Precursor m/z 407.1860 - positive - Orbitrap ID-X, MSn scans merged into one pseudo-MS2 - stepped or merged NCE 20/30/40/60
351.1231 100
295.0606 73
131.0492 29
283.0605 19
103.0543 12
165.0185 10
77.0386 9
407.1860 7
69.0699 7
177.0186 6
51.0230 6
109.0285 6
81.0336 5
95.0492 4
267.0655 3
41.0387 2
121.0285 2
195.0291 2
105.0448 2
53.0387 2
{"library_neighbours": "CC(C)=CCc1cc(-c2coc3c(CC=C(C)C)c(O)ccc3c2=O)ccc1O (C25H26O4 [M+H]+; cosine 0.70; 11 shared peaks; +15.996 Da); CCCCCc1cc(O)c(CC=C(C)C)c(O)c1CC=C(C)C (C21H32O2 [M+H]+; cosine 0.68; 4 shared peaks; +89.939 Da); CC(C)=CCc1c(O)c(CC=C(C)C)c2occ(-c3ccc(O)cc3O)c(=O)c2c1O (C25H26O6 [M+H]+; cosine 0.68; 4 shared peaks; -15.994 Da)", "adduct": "[M+H]+", "neutral_mass": "406.1780", "formula": "C25H26O5", "fragments": "351.1231 C21H19O5+; 295.0606 C17H11O5+; 283.0605 C16H11O5+; 77.0386 C6H5+; 69.0699 C5H9+", "neutral_losses": "C4H8 (butene) to 351.1231", "class": "Phenylpropanoids and polyketides > Isoflavonoids > Isoflav-2-enes", "smiles": "CC(C)=CCc1cc(-c2coc3c(CC=C(C)C)c(O)cc(O)c3c2=O)ccc1O", "name": "isolupalbigenin"}
